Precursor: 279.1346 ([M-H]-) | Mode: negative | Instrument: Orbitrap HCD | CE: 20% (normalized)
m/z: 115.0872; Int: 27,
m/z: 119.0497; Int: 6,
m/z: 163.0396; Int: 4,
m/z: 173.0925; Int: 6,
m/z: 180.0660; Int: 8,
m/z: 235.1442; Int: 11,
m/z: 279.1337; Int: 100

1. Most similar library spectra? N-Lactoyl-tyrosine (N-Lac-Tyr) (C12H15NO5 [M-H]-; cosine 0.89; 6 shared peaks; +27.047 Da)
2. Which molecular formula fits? C14H20N2O4
3. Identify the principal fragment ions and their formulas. 235.1442 C13H19N2O2-; 180.0660 C9H10NO3-; 115.0872 C5H11N2O-
4. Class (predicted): Amino acids, peptides, and analogues
5. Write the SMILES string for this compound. CC(C)C(N)C(=O)NC(Cc1ccc(O)cc1)C(=O)O
6. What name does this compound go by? Val-Tyr
